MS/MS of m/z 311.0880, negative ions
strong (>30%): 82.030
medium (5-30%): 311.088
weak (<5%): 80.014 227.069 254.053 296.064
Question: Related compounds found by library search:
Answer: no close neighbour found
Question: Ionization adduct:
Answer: [M-H]-
Question: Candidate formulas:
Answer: C12H11F3N6O (+2.0 ppm), C10H16F3N4O2P (-3.3 ppm), C13H19ClF2O4 (+4.1 ppm), C11H21O8P (-6.8 ppm), C8H18Cl2N8O (-8.9 ppm); 57 CHNOPSFCl formulas within 10 ppm
Question: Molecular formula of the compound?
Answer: C12H11F3N6O
Question: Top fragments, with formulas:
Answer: 296.064 C11H7F3N6O-; 82.030 C4H4NO-
Question: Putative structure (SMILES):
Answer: o1cc(C)c(CNc2cc(C)nc3nc(C(F)(F)F)nn23)n1
Question: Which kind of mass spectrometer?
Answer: Bruker timsTOF Pro 2
Question: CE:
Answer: 20/40/60 eV combined
Question: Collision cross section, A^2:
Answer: 165.2
